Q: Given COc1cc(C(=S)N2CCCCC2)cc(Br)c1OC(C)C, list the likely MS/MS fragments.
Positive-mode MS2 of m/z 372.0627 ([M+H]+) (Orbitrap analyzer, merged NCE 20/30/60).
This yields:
69.0696 [88] (C5H9+), 86.0963 [94] (C5H12N+), 128.0528 [67] (C6H10NS+), 201.9084 [24], 229.9032 [254], 244.9265 [1000] (C8H6BrO2S+), 330.0160 [489] (C13H17BrNO2S+), 372.0627 [372] (C16H23BrNO2S+)
